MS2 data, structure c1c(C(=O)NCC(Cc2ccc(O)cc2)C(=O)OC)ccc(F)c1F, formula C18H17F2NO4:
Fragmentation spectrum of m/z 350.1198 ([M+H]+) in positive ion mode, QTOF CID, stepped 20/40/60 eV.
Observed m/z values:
77.039:7[C6H5+] 79.054:6[C6H7+] 103.055:5[C8H7+] 105.070:32[C8H9+] 107.050:35[C7H7O+] 113.020:9[C6H3F2+] 115.055:4[C9H7+] 133.065:39[C9H9O+] 141.015:24[C7H3F2O+] 158.042:5[C7H6F2NO+] 161.060:100 318.094:23[C17H14F2NO3+]
